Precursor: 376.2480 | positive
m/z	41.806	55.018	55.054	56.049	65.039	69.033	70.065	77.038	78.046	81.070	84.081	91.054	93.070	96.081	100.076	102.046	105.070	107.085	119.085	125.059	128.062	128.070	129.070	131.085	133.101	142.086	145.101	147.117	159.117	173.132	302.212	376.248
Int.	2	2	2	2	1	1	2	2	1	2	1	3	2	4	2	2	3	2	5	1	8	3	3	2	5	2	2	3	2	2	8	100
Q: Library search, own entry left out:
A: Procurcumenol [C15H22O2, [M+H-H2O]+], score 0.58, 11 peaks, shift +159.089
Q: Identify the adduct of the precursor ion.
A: [M+H]+
Q: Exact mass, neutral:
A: 375.2410
Q: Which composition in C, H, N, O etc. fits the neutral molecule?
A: C22H33NO4
Q: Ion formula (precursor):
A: C22H34NO4+
Q: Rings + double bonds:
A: 7
Q: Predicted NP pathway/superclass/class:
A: Alkaloids / Ornithine alkaloids / Stemona alkaloids
Q: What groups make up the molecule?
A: lactone; tertiary amine; pyrrolidine
Q: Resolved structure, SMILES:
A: C12CC(C3CC(C)C(=O)O3)N3CCCCC(C(CC)C4OC(=O)C(C)C14)C23
Q: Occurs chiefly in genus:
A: Stemona
Q: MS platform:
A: Orbitrap ID-X, MSn scans merged into one pseudo-MS2
Q: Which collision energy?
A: merged NCE 20/40/60
